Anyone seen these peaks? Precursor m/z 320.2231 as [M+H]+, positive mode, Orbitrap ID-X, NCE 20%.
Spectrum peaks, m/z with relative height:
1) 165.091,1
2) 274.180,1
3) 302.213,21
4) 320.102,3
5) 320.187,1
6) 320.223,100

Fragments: 302.213 C19H28NO2+
Formula: C19H29NO3
Rdbe: 6
Class: Tetrahydroisoquinolines
Smiles: COc1cc2c(cc1OC)C1CC(O)C(CC(C)C)CN1CC2
